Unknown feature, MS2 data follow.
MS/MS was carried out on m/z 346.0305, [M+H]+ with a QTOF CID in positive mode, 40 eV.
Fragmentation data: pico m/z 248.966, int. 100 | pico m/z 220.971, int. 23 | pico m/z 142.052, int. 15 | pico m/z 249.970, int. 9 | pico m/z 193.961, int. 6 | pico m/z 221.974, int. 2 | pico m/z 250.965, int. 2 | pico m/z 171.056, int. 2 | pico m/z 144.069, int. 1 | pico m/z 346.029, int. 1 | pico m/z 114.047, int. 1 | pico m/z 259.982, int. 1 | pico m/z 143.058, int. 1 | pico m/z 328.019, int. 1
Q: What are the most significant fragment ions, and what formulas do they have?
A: 248.966 C10H6BrN2O+; 220.971 C9H6BrN2+; 142.052 C9H6N2+
Q: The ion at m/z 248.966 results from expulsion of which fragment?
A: C4H7N3
Q: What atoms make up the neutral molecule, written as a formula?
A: C14H12BrN5O
Q: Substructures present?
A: amide, benzene ring, pyrazole, aryl bromide
Q: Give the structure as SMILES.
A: Cn1cc(NC(=O)c2ccc(-n3cc(Br)cn3)cc2)cn1
